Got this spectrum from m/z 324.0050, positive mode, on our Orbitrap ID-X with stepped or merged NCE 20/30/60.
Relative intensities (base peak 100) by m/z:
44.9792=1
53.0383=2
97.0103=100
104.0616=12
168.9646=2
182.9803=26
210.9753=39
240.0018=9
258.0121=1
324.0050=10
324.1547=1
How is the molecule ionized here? [M+H]+
Neutral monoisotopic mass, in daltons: 322.9979
For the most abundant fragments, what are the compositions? 240.0018 C10H11BrNO+, 210.9753 C9H8BrO+, 182.9803 C8H8Br+, 104.0616 C8H8+, 97.0103 C5H5S+
The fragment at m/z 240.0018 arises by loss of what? C4H4S
Which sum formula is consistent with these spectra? C14H14BrNOS
Key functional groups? amide; benzene ring; thiophene; aryl bromide
Predicted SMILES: O=C(CCc1ccccc1Br)NCc1ccsc1
